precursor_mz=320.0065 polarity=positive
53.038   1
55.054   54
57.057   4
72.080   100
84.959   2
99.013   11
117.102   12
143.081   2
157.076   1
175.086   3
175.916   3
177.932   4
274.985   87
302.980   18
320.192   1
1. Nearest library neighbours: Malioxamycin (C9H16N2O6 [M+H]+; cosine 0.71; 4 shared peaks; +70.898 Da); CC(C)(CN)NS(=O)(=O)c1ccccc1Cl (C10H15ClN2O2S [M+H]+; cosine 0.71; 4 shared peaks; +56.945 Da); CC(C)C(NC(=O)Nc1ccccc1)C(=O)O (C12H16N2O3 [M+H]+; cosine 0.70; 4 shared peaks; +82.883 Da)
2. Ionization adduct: [M+H]+
3. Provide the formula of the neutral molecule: C10H14BrN3O2S
4. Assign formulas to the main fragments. 302.980 C10H12BrN2O2S+; 274.985 C9H12BrN2OS+; 177.932 C4H5BrNS+; 117.102 C5H13N2O+; 99.013 C4H5NS+; 72.080 C4H10N+; 57.057 C3H7N+; 55.054 C4H7+
5. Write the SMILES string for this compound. CC(C)C(NC(=O)Nc1cscc1Br)C(N)=O
6. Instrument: Orbitrap ID-X
7. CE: merged NCE 15/20/60
